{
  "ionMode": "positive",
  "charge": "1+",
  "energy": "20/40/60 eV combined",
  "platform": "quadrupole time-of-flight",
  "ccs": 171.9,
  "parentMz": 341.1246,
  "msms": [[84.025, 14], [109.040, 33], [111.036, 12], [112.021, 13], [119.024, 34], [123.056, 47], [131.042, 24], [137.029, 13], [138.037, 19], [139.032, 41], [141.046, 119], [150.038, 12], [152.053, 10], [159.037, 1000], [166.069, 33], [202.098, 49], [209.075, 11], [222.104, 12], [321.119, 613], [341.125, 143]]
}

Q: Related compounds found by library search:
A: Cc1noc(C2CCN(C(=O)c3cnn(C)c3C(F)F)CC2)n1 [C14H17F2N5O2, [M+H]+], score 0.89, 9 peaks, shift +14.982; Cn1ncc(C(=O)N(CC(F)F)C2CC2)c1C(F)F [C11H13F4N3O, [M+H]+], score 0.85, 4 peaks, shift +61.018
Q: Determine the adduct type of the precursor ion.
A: [M+H]+
Q: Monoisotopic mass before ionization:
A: 340.1169
Q: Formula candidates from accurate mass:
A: C17H16N4O4 (+0.5 ppm), C15H18F2N4OS (+1.1 ppm), C10H21FN6O2S2 (+6.4 ppm), C9H18ClF5N6 (-8.3 ppm), C13H26ClN2O2PS (+9.4 ppm); 73 CHNOPSFCl formulas within 10 ppm
Q: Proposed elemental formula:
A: C15H18F2N4OS
Q: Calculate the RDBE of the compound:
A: 8
Q: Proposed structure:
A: Cc1cnc(C2CCN(C(=O)c3cnn(C)c3C(F)F)CC2)s1
